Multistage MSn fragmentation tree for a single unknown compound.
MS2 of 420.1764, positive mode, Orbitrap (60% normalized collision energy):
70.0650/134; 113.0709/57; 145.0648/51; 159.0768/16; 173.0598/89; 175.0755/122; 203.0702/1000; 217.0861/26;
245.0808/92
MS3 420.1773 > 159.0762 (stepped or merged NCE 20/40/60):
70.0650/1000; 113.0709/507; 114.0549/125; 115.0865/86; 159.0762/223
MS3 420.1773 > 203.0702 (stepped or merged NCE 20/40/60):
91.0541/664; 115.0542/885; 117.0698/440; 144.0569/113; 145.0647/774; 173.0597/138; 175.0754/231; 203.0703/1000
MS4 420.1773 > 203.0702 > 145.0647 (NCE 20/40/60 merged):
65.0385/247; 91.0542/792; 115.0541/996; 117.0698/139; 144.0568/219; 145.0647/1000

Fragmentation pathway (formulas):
C20H26N3O7+ -(C14H15NO4)-> C6H11N2O3+
C20H26N3O7+ -(C8H15N3O4)-> C12H11O3+ -(C2H2O2)-> C10H9O+
{"adduct": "[M+H]+", "formula": "C20H25N3O7", "smiles": "COc1cc2oc(=O)cc(C)c2cc1CCC(=O)NC(CCCNC(N)=O)C(=O)O", "name": "EiM08-08815"}
